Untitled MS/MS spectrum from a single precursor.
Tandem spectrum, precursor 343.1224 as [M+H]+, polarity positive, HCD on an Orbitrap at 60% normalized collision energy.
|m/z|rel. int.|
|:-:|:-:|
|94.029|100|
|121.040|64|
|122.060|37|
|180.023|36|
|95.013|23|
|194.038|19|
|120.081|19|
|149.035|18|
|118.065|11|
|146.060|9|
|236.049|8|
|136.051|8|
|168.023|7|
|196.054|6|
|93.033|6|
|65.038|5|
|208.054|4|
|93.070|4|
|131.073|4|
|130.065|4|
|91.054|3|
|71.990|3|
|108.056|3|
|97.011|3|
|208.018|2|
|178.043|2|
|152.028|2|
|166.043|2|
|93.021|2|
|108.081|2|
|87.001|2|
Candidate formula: C17H18N4O2S
Groups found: amide, thioether, benzene ring, furan
Q: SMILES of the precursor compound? CCn1c(SCC(=O)Nc2ccccc2C)nnc1-c1ccco1
